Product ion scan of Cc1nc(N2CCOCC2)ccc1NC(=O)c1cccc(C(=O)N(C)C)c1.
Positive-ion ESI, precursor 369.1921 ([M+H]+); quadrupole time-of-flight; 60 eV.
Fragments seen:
strong (>30%): 176.0729 [C10H10NO2+] 148.0834 133.0305 [C8H5O2+]
medium (5-30%): 251.1058 239.0822 [C14H11N2O2+] 211.0875 [C13H11N2O+] 209.0738 [C13H9N2O+] 192.1138 [C10H14N3O+] 169.0529 147.0771 133.0750 [C8H9N2+] 120.0814 [C8H10N+] 107.0609 [C6H7N2+] 103.0184 [C7H3O+] 91.0548 [C7H7+]
CCS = 196.5
